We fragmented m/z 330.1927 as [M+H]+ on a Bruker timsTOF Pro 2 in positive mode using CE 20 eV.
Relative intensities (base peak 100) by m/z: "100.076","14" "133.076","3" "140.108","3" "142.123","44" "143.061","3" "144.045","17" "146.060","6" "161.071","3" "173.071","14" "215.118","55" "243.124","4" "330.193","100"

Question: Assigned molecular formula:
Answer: C17H23N5O2
Question: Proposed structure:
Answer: c1cn(-c2ccccc2C(=O)NCC(C)CN2CCOCC2)nn1
